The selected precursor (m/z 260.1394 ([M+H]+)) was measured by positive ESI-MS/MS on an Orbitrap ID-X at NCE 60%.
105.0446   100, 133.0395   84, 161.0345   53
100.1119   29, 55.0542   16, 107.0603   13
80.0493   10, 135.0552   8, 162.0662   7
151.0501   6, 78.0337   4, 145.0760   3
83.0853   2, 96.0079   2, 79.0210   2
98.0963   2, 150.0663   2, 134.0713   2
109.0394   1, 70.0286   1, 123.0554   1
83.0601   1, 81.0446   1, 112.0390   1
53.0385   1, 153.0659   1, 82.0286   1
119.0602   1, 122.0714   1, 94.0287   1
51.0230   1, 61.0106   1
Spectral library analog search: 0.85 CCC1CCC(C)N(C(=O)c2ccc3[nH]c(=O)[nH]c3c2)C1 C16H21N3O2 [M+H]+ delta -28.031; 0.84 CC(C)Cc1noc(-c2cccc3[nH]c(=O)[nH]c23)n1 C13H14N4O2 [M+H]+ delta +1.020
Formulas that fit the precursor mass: C14H17N3O2 (+0.2 ppm), C6H19ClFN7O (-0.9 ppm), C9H20F3N3S (-3.4 ppm), C9H18ClN7 (+3.5 ppm); 7 CHNOPSFCl formulas within 5 ppm
Molecular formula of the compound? C14H17N3O2
Q: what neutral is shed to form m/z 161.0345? C6H13N
Assigned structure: C1CCCCCN1C(=O)c1ccnc2c1CC(=O)N2
